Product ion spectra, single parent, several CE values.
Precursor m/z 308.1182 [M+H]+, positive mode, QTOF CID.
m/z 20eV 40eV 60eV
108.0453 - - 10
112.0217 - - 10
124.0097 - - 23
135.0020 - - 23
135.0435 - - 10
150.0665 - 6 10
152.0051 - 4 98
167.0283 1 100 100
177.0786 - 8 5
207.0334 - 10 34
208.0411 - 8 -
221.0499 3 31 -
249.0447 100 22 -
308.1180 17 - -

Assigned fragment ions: 249.0447 C10H9N4O2S+, 221.0499 C9H9N4OS+, 207.0334 C8H7N4OS+, 108.0453 C6H6NO+. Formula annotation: C13H17N5O2S. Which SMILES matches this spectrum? COc1ccc(-n2cnnc2SCC(=O)NC(C)C)cn1. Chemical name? 2-{[4-(6-methoxypyridin-3-yl)-4H-1,2,4-triazol-3-yl]sulfanyl}-N-(propan-2-yl)acetamide.
